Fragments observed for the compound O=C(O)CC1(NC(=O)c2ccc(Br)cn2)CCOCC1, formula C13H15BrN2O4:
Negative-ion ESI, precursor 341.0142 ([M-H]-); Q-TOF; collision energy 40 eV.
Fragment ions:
#mz	height
198.9511	100
78.9185	15
111.0453	9
341.0154	3
